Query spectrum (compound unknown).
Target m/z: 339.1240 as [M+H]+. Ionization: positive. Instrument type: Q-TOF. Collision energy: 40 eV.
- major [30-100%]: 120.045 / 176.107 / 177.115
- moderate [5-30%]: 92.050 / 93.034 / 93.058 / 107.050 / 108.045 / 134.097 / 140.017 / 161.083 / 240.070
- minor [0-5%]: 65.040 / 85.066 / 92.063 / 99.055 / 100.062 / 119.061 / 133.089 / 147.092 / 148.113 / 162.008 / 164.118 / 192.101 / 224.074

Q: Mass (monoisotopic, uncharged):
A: 338.1161
Q: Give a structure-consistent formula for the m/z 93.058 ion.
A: C6H7N+
Q: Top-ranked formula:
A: C13H18N6O3S
Q: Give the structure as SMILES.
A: Cn1nnc(NS(=O)(=O)c2ccc(NC(=O)C(C)(C)C)cc2)n1
